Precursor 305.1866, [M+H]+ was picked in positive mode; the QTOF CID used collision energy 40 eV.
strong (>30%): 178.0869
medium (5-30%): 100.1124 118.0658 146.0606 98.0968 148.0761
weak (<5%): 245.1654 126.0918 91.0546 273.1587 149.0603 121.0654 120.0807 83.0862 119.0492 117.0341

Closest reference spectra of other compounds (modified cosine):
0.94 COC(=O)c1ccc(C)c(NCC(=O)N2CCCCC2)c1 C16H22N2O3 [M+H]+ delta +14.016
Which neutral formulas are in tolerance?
C17H24N2O3 (+2.1 ppm), C15H26F2N2S (+2.8 ppm), C12H25ClN6O (+4.9 ppm); 15 CHNOPSFCl formulas within 10 ppm
Formula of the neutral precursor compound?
C17H24N2O3
Exercise: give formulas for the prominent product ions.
245.1654 C15H21N2O+, 178.0869 C10H12NO2+, 148.0761 C9H10NO+, 146.0606 C9H8NO+, 126.0918 C7H12NO+, 118.0658 C8H8N+, 100.1124 C6H14N+, 98.0968 C6H12N+
What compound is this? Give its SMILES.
COC(=O)c1ccc(C)c(NCC(=O)N2CCCC(C)C2)c1
What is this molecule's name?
methyl 4-methyl-3-{[2-(3-methylpiperidin-1-yl)-2-oxoethyl]amino}benzoate
